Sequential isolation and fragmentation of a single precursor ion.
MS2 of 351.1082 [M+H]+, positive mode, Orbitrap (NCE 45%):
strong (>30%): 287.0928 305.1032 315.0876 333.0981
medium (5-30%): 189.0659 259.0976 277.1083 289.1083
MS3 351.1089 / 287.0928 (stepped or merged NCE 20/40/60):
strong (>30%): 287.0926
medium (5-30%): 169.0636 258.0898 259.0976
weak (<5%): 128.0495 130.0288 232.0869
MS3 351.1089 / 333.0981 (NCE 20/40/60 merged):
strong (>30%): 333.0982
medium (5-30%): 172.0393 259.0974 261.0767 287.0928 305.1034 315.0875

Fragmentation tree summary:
C18H15N4O4+, minus CH4O3 gives C17H11N4O+
C18H15N4O4+, minus H2O gives C18H13N4O3+
FORMULA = C18H14N4O4
SMILES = O=C(O)c1cccc(Nc2ccnc(Nc3ccccc3C(=O)O)n2)c1
